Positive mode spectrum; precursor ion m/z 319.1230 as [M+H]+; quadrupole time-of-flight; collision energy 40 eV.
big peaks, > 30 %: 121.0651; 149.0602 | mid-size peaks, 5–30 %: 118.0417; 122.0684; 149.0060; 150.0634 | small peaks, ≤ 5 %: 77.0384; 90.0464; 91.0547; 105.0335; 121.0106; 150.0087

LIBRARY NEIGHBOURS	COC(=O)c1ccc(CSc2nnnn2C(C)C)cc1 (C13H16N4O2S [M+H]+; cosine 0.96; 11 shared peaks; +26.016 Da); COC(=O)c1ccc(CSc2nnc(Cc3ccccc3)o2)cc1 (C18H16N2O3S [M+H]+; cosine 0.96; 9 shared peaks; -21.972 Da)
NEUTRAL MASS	318.1150
CANDIDATE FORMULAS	C15H15F5N2 (+0.6 ppm), C15H18N4O2S (+2.1 ppm), C14H20ClFN2O3 (+3.4 ppm), C20H15FN2O (-3.5 ppm), C12H16F2N4O4 (+5.5 ppm); 59 CHNOPSFCl formulas within 10 ppm
FORMULA	C15H18N4O2S
DIAGNOSTIC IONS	91.0547 = benzyl/tropylium; 77.0384 = phenyl
SMILES	C1CCCC1n1nnnc1SCc1ccc(C(=O)OC)cc1
